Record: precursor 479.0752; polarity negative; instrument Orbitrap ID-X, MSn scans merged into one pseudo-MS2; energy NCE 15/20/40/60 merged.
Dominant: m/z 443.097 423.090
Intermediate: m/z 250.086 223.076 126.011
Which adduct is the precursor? [M+Cl]-
Exact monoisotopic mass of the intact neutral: 444.1052
Formulas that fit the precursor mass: C25H23Cl2FO2 (-0.3 ppm), C23H19ClF2N2O3 (+1.3 ppm), C11H19ClF6N8S (+2.7 ppm), C29H14F2N2O (-3.6 ppm); 171 CHNOPSFCl formulas within 5 ppm
Provide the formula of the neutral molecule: C23H19ClF2N2O3
Interpreted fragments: 443.097 C23H18ClF2N2O3-, 423.090 C23H17ClFN2O3-, 250.086 C16H12NO2-
What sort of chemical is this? Benzene and substituted derivatives / Benzoyl derivatives
Can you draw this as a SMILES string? N(C(=O)C1CN(C(=O)c2cccc(-c3ccco3)c2)CC(F)(F)C1)c1ccc(Cl)cc1
